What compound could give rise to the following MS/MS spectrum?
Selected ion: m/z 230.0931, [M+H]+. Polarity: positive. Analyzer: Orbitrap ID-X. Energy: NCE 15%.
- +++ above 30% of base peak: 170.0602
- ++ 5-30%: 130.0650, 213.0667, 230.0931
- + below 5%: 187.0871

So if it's [M+H]+, the molecule itself is 230.0931 - 1.0073 = 229.0858 Da.
6 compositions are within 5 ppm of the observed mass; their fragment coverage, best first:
C12H11N3O2 +3.0 ppm, 100%
C7H14F3N3S -1.0 ppm, 6%
C6H17Cl2N5 -1.2 ppm, 6%
C9H12FN3O3 -1.9 ppm, 6%
Assigning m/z 170.0602 as C11H8NO+ works for C12H11N3O2; the same peak has no subformula in C6H17Cl2N5.
Fragments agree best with C12H11N3O2, which has 9 rings plus double bonds and a +3.0 ppm error.
Working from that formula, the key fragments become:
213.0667 C12H9N2O2+, loss of ammonia (H3N)
170.0602 C11H8NO+, loss of CH4N2O
130.0650 C9H8N+, loss of C3H4N2O2; indolylmethyl (quinolinium)
Likely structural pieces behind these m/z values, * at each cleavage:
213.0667 *C1=NC(=O)C(Cc2c[nH]c3ccccc23)O1
170.0602 *C(=O)C(*)Cc1c[nH]c2ccccc12
130.0650 *Cc1c[nH]c2ccccc12
This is (5R)-2-imino-5-(1H-indol-3-ylmethyl)-5H-1,3-oxazol-4-ol (C12H11N3O2): NC1=NC(=O)C(Cc2c[nH]c3ccccc23)O1
Class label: Indoles and derivatives / Indoles
Organisms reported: Streptomyces griseus
